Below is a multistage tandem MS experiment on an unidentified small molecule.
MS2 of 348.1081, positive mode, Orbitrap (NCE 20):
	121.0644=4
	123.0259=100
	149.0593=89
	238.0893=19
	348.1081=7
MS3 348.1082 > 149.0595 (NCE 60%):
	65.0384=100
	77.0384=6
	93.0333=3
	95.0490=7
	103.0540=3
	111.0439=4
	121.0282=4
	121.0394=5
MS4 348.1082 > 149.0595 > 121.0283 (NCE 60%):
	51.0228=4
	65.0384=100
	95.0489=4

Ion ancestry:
C18H22NO2S2+ -(C9H13NS2)-> C9H9O2+ -(C2H4)-> C7H5O2+
Adduct: [M+H]+
Formula: C18H21NO2S2
Smiles: CCOc1ccccc1C(=O)N1CCSC(c2cccs2)CC1
